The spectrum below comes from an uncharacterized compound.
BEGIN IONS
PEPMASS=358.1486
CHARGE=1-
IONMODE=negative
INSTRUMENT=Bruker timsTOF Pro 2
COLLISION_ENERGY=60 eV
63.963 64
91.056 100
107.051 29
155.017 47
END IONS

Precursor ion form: [M-H]-. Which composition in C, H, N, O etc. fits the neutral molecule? C20H25NO3S. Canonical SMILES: CCc1cccc(CC)c1NC(=O)CCS(=O)(=O)c1ccc(C)cc1.
